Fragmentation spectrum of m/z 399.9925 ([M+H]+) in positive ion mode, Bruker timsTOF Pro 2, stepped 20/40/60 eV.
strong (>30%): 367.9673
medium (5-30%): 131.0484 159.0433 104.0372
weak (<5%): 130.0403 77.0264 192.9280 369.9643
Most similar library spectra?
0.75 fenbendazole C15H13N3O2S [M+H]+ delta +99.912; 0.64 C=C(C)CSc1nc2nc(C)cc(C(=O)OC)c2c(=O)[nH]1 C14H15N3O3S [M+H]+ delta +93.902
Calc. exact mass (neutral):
398.9847
What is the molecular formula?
C15H11Cl2N3O4S
Which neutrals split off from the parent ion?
CH4O (methanol) to 367.9673
What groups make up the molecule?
ester, methoxy, aniline nitrogen, sulfonamide, benzene ring, pyrazole, aryl chloride
Give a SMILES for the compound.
COC(=O)c1n[nH]c2ccc(NS(=O)(=O)c3ccc(Cl)c(Cl)c3)cc12
